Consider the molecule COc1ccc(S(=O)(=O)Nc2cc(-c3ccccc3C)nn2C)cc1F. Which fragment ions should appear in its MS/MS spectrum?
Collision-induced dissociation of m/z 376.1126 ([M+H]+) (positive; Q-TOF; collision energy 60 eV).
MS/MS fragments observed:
"115.0548","9"
"116.0522","4"
"117.0626","3"
"118.0657","29"
"130.0658","5"
"142.0659","11"
"159.0927","15"
"172.0876","2"
"186.1031","100"
Collision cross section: 188.0
